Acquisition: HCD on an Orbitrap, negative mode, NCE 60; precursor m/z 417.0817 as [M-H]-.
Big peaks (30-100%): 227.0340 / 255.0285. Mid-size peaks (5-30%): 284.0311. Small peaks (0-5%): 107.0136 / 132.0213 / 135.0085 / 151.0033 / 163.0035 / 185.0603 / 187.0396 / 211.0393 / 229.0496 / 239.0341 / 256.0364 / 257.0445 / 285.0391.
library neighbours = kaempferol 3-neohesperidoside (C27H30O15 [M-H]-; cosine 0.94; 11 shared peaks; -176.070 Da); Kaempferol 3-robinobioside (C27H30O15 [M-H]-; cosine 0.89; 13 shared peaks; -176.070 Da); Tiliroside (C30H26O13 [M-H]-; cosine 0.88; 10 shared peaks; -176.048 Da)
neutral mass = 418.0900
formula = C20H18O10
fragments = 285.0391 C15H9O6-; 284.0311 C15H8O6-; 255.0285 C14H7O5-
np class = Shikimates and Phenylpropanoids; Flavonoids
smiles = O=c1c(OC2OCC(O)C(O)C2O)c(-c2ccc(O)cc2)oc2cc(O)cc(O)c12
